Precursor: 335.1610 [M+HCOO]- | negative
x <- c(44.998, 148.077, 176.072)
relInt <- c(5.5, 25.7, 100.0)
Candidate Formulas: C16H22N2O3 (-0.8 ppm), C9H22N8OS (-3.2 ppm), C9H19FN8O2 (+4.5 ppm); 8 CHNOPSFCl formulas within 5 ppm
Formula: C16H22N2O3
Precursor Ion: C17H23N2O5-
Rdbe: 7
Smiles: COc1cc(C)c(NC(=O)C2CCCC(=O)N2)c(C)c1C
Instrument: Orbitrap ID-X
Collision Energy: NCE 60
